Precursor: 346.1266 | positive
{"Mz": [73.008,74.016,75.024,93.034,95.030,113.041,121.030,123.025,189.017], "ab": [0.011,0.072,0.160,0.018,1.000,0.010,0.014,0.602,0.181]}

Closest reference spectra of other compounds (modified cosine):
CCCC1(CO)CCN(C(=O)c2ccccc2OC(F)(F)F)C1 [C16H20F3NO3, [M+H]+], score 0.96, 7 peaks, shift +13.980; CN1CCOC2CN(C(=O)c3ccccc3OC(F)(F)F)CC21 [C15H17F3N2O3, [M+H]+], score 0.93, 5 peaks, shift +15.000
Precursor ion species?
[M+H]+
Elemental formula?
C16H18F3NO4
Assigned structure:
O=C(c1ccccc1OC(F)(F)F)N1CCOC2(CCOCC2)C1
Instrument:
Bruker timsTOF Pro 2
CE:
60 eV
CCS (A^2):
169.5
